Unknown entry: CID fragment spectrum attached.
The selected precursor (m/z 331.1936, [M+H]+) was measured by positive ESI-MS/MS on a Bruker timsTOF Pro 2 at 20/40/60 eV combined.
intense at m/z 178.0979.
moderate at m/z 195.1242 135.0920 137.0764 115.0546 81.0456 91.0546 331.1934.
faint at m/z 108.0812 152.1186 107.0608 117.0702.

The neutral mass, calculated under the [M+H]+ assumption, is 331.1936 - 1.0073 = 330.1863 Da.
Against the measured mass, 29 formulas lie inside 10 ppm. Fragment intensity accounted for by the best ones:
C15H24F2N4O2 -1.2 ppm, 94%
C18H23FN4O +2.2 ppm, 97%
C15H27FN4OS -8.0 ppm, 94%
Best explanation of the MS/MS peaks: C18H23FN4O (+2.2 ppm, RDBE 9).
Interpreting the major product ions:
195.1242 C9H15N4O+, loss of C9H9F
178.0979 C9H12N3O+, loss of C9H12FN
152.1186 C8H14N3+, loss of C10H10FNO
137.0764 C9H10F+, loss of C9H14N4O
135.0920 C8H11N2+, loss of C10H13FN2O
115.0546 C9H7+, loss of C9H17FN4O
108.0812 C7H10N+, loss of C11H14FN3O
107.0608 C6H7N2+, loss of C12H17FN2O
91.0546 C7H7+, loss of C11H17FN4O; benzyl/tropylium
Annotation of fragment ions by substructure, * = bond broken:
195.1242 *NC(=O)N1CCC(c2c[nH]cn2)CC1
178.0979 *C(=O)N1CCC(c2c[nH]cn2)CC1
152.1186 *N1CCC(c2c[nH]cn2)CC1
137.0764 *C(C)c1ccc(C)c(F)c1
Correct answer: Cc1ccc(C(C)NC(=O)N2CCC(c3c[nH]cn3)CC2)cc1F with formula C18H23FN4O
